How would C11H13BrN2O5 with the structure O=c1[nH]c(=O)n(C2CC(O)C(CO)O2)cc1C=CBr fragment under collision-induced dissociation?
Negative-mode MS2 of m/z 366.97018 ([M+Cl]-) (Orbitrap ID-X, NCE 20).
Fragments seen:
78.91825 93
214.94521 100
330.99271 36
